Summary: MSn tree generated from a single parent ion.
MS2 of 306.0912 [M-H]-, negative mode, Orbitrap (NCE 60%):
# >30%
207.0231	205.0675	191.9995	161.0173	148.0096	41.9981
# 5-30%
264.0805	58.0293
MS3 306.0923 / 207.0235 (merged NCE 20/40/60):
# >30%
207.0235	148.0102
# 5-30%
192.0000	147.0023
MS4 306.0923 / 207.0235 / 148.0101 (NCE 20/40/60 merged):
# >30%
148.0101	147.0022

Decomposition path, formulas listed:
C14H16N3O3S-, minus C5H9NO gives C9H7N2O2S-, minus C2H3O2 gives C7H4N2S-
{"formula": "C14H17N3O3S", "smiles": "COC(=O)c1cnc(NCCCNC(C)=O)c2ccsc12"}
